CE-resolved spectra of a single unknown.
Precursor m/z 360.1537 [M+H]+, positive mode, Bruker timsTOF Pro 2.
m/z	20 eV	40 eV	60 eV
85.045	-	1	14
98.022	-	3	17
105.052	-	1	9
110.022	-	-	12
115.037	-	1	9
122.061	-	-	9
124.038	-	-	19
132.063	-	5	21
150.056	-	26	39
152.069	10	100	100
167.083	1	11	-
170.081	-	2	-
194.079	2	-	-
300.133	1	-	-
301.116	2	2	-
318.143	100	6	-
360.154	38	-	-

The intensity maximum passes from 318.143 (C14H19F3N3O2+) at low energy to 152.069 (C6H9F3N+) at high energy.
Can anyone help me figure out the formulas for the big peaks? 318.143 C14H19F3N3O2+, 152.069 C6H9F3N+, 132.063 C6H8F2N+, 124.038 C6H6NO2+, 110.022 C3H3F3N+, 98.022 C2H3F3N+. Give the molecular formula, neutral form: C16H20F3N3O3. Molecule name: N-[1-acetyl-6-(trifluoromethyl)piperidin-3-yl]-2-(cyclopropylmethyl)-1,3-oxazole-4-carboxamide. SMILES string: CC(=O)N1CC(NC(=O)c2coc(CC3CC3)n2)CCC1C(F)(F)F.
